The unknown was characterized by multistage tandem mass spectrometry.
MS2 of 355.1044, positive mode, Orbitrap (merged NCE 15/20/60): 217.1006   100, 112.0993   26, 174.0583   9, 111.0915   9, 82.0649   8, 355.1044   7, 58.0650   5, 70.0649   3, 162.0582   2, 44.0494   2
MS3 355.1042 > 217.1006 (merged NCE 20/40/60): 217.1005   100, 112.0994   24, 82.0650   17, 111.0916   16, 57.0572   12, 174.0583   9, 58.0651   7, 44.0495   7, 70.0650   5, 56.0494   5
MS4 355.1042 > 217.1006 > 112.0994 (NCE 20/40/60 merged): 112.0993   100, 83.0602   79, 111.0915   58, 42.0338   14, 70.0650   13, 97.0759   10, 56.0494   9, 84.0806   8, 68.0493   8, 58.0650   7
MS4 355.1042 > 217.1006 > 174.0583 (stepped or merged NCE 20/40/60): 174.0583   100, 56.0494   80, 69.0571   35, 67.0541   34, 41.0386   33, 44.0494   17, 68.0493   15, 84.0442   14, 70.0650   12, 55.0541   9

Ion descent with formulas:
C12H18F3N4O3S+ -(C3HF3N2O)-> C9H17N2O2S+ -(C3H5O2S)-> C6H12N2+
C12H18F3N4O3S+ -(C3HF3N2O)-> C9H17N2O2S+ -(C2H5N)-> C7H12NO2S+
Question: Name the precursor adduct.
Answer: [M+H]+
Question: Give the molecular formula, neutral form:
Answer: C12H17F3N4O3S
Question: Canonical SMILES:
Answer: O=S(=O)(C1CC1)N1CCCN(Cc2nnc(C(F)(F)F)o2)CC1
